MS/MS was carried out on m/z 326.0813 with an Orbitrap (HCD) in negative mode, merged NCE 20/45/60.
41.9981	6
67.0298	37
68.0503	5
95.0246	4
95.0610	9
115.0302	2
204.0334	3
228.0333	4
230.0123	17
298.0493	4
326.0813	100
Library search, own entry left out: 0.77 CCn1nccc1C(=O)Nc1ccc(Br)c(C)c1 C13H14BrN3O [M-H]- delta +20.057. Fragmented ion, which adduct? [M-H]-. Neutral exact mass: 327.0887. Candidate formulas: C11H19F2N3O2S2 (-0.3 ppm), C16H14ClN5O (-0.3 ppm), C14H10FN7O2 (+1.8 ppm); 32 CHNOPSFCl formulas within 5 ppm. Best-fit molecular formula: C16H14ClN5O. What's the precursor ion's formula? C16H13ClN5O-. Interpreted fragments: 298.0493 C14H9ClN5O-, 230.0123 C11H5ClN3O-, 95.0610 C5H7N2-, 67.0298 C3H3N2-, 41.9981 CNO-. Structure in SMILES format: c1cc(Cl)cc(-c2ncc(NC(=O)c3ccn(CC)n3)cn2)c1. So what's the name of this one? N-[2-(3-chlorophenyl)pyrimidin-5-yl]-1-ethyl-1H-pyrazole-3-carboxamide.
